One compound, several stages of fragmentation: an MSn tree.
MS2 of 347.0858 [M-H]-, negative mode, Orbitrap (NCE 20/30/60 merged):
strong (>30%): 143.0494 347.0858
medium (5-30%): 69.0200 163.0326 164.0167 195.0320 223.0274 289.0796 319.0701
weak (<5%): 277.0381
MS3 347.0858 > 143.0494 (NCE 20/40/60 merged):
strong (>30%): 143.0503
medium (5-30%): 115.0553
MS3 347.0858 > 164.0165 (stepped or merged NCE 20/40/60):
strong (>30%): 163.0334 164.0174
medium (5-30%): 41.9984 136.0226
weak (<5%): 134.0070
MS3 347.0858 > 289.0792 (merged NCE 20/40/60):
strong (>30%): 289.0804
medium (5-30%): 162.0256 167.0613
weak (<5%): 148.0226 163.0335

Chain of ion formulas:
C20H15N2O2S- -(C10H8N2OS)-> C10H7O-
C20H15N2O2S- -(C2H2O2)-> C18H13N2S-
1. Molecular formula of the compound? C20H16N2O2S
2. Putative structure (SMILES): Cc1cccc2sc(NC(=O)COc3ccc4ccccc4c3)nc12
3. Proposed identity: N-(4-methylbenzo[d]thiazol-2-yl)-2-(naphthalen-2-yloxy)acetamide
